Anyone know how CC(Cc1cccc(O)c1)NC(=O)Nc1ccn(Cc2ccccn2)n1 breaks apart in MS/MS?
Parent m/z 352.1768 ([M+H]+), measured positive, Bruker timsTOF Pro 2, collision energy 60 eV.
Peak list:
ABUNDANT	107.0494 [C7H7O+] 92.0495 [C6H6N+]
LESS ABUNDANT	77.0383 [C6H5+] 79.0539 [C6H7+] 131.0599 [C8H7N2+] 65.0383 [C5H5+] 201.0779 [C10H9N4O+]
LOW ABUNDANCE	80.0499 [C5H6N+] 118.0526
